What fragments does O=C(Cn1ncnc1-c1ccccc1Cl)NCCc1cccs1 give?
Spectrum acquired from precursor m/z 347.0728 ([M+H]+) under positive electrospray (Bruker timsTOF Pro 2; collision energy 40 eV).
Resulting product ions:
+++ [above 30% of base peak]: [180.033 / 111.027]
++ [5-30%]: [237.054 / 192.033 / 165.022 / 138.011 / 126.038 / 123.027 / 97.011]
+ [below 5%]: [347.074 / 249.054 / 220.028 / 151.021 / 110.019 / 99.026 / 77.039]
CCS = 182.6
